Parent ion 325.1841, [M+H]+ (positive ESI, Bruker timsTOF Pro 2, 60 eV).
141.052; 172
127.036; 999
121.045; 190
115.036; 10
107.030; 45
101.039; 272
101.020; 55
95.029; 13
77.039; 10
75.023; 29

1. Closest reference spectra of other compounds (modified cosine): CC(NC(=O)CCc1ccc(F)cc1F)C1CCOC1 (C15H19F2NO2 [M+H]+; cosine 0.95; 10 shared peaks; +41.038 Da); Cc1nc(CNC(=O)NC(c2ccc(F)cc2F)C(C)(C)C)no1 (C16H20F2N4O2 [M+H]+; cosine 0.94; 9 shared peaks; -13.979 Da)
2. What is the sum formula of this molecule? C16H22F2N4O
3. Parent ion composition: C16H23F2N4O+
4. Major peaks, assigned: 141.052 C8H7F2+, 127.036 C7H5F2+, 107.030 C7H4F+
5. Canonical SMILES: CN(C)c1noc(CNC(c2ccc(F)cc2F)C(C)(C)C)n1
